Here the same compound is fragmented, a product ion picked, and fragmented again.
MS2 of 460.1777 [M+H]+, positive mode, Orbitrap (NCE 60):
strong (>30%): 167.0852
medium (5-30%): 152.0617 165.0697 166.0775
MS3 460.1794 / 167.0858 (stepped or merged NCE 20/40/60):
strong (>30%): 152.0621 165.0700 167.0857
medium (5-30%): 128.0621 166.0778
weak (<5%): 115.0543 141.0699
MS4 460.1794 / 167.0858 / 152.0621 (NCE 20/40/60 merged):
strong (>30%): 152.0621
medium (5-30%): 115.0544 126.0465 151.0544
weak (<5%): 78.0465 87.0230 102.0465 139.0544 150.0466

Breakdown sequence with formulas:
C27H27ClN3O2+, minus C14H16ClN3O2 gives C13H11+, minus CH3 gives C12H8+
FORMULA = C27H26ClN3O2
SMILES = O=C1CC(N2CCN(C(c3ccccc3)c3ccccc3)CC2)C(=O)N1c1ccccc1Cl
